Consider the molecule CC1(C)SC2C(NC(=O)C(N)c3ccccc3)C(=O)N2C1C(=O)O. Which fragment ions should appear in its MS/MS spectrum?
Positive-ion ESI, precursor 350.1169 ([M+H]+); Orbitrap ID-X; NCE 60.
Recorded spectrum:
x: [68.013, 70.065, 74.006, 79.054, 86.006, 87.027, 91.054, 106.065, 114.001, 114.038, 117.058, 118.066, 121.011, 130.066, 137.043, 146.061, 147.027, 160.043, 164.054]
RelativeIntensity: [2, 12, 4, 25, 6, 6, 12, 100, 16, 29, 3, 22, 5, 3, 2, 6, 4, 4, 2]
